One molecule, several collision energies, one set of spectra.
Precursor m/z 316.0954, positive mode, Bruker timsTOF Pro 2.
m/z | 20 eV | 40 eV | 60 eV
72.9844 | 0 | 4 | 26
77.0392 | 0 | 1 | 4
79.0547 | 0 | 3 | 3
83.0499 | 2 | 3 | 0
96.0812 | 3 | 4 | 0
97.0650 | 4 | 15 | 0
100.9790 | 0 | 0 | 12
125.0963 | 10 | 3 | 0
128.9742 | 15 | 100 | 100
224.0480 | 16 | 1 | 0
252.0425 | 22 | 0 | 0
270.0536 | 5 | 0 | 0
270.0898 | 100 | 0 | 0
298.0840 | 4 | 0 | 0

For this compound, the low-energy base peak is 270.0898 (C13H17ClNO3+) and the high-energy base peak is 128.9742 (C5H2ClO2+).
{"adduct": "[M+H]+", "formula": "C14H18ClNO5", "smiles": "C1(NC(=O)c2ccc(Cl)o2)(C(=O)O)CC(OCC)C1(C)C"}
